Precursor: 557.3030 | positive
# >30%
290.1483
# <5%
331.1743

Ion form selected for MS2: [2M+Na]+
Neutral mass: 267.1583
Which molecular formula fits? C13H21N3O3
Q: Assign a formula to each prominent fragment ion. 290.1483 C13H21N3NaO3+
Which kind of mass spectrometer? Bruker timsTOF Pro 2
CE: 20 eV
CCS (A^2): 241.9
